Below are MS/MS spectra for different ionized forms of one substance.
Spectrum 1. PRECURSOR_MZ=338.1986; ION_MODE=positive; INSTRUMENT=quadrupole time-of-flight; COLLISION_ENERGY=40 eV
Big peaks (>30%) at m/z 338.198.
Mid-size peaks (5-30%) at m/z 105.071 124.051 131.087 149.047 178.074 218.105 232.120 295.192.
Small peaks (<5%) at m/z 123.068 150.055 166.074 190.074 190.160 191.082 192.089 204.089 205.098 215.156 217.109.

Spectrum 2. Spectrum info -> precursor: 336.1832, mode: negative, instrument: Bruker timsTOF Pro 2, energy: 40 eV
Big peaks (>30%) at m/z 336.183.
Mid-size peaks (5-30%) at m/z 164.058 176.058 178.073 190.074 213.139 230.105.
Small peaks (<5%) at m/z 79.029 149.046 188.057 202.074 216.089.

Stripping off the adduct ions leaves 337.1913 from 338.1986 as [M+H]+; 337.1905 from 336.1832 as [M-H]-.
1. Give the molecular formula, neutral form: C19H23N5O
2. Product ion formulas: from the [M-H]- precursor, 230.105 C11H12N5O-, 190.074 C8H8N5O-, 178.073 C7H8N5O-, 176.058 C7H6N5O-, 164.058 C6H6N5O-
3. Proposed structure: Cc1ccc(CC2CCCN(c3nc4c(cnn4C)c(=O)[nH]3)C2)cc1
